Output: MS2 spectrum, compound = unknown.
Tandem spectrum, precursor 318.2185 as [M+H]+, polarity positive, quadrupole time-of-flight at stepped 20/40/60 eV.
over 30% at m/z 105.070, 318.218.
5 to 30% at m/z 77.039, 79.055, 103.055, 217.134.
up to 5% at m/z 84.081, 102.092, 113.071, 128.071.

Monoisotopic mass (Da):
317.2103
Elemental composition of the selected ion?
C18H28N3O2+
Fragment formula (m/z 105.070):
C8H9+
Which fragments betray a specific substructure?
84.081 = tetrahydropyridinium (piperidine type), 77.039 = phenyl
Molecular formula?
C18H27N3O2
What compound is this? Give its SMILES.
Cc1ccc(CN2CCC(NC(=O)N3CCC(O)CC3)C2)cc1
